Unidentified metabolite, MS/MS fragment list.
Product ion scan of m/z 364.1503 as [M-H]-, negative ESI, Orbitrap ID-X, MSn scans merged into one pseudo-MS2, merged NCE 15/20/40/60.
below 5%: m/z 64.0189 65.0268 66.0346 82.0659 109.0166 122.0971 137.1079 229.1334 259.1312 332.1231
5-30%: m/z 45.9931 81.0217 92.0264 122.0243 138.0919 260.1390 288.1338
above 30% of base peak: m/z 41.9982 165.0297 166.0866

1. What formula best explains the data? C17H23N3O6
2. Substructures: ester, amide, methoxy, nitro, benzene ring
3. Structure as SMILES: N(CCC(=O)NC(CC(C)C)C(=O)OC)C(=O)c1ccc([N+](=O)[O-])cc1
